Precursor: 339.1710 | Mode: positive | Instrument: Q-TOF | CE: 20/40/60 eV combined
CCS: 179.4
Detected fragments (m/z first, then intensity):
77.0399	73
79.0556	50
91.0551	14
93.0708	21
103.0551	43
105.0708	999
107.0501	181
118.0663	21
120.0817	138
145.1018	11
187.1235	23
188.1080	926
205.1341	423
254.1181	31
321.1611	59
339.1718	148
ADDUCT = [M+H]+
NEUTRAL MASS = 338.1630
PRECURSOR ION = C20H23N2O3+
DIAGNOSTIC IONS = 77.0399 = phenyl
FORMULA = C20H22N2O3
GROUPS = amide, lactam, phenol, benzene ring
SMILES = C1CC(=O)N(Cc2ccccc2CNC(=O)Cc2ccccc2O)C1
NAME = 2-(2-hydroxyphenyl)-N-({2-[(2-oxopyrrolidin-1-yl)methyl]phenyl}methyl)acetamide
